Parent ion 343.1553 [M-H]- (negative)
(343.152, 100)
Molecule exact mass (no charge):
344.1624
Write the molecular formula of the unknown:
C20H24O5
MS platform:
Orbitrap ID-X
Which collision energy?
NCE 20
